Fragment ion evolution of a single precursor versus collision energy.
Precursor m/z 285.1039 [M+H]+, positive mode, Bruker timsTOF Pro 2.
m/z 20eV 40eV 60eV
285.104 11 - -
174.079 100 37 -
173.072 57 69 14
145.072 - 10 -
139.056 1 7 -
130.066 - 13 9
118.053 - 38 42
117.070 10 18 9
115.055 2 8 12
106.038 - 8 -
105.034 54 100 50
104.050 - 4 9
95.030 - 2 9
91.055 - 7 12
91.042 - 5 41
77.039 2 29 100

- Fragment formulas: 91.055 C7H7+; 77.039 C6H5+
- Candidate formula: C16H13FN2O2
- Compound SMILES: CC(Oc1ccccc1F)c1nnc(-c2ccccc2)o1
- Name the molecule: 2-[1-(2-fluorophenoxy)ethyl]-5-phenyl-1,3,4-oxadiazole
